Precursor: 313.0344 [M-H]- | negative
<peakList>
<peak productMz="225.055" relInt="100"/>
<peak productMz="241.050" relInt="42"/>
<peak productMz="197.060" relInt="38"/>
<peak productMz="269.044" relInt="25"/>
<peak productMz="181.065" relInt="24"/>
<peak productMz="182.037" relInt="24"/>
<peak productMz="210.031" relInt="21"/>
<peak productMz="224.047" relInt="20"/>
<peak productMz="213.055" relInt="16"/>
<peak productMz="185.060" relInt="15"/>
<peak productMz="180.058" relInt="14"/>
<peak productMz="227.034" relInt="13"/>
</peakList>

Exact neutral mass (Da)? 314.0427. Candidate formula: C16H10O7. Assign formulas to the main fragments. 241.050 C14H9O4-; 225.055 C14H9O3-; 197.060 C13H9O2-. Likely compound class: Anthracenes / Anthracenecarboxylic acids and derivatives. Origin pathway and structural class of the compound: Polyketides; Polycyclic aromatic polyketides; Anthraquinones and anthrones. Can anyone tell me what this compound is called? Endocrocin. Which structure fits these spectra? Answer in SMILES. Cc1cc2c(c(O)c1C(=O)O)C(=O)c1c(O)cc(O)cc1C2=O. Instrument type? Orbitrap ID-X. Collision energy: 60% (normalized).
